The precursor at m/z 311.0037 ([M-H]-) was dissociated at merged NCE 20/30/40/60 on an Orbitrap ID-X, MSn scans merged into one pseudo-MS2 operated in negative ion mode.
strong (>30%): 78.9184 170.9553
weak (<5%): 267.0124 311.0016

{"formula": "C12H13BrN2O3", "smiles": "O=C(O)C1CCC(C(=O)Nc2ccc(Br)cn2)C1"}
